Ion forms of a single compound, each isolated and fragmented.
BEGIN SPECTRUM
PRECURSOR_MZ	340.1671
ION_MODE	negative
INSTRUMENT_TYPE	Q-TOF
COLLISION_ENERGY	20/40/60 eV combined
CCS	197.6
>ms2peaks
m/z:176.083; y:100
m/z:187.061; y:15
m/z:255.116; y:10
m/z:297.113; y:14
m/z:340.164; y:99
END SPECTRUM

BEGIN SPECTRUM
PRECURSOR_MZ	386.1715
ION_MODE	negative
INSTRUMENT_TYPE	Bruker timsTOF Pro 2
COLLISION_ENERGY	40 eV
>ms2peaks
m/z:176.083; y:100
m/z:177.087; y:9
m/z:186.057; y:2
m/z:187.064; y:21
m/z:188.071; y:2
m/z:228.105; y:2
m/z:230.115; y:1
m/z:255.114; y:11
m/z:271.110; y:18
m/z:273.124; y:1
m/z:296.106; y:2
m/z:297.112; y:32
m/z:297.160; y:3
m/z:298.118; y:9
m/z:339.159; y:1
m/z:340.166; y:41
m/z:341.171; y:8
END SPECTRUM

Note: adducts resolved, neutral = 341.1744 from 340.1671 as [M-H]-; 341.1733 from 386.1715 as [M+HCOO]-.
1. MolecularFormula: C19H23N3O3
2. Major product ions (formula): from the [M-H]- precursor, 297.113 C16H15N3O3-, 176.083 C9H10N3O-
3. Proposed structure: CC(C)c1noc(C23CCCC2CN(C(=O)c2cccc(O)c2)C3)n1
